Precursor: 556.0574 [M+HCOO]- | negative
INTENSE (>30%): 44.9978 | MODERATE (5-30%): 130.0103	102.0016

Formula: C19H18ClF4N3O5S
Name: Tiafenacil
Smiles: COC(=O)CCNC(=O)C(C)Sc1cc(-n2c(=O)cc(C(F)(F)F)n(C)c2=O)c(F)cc1Cl
Instrument: Orbitrap ID-X
Collision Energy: NCE 60%
